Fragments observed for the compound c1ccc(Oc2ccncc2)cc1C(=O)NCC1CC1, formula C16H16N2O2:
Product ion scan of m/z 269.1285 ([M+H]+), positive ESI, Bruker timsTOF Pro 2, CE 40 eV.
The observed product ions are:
# high
171.0681, 215.0817
# mid
170.0604, 197.0715, 227.0816, 269.1287
# low
185.0830, 200.0704, 267.1124
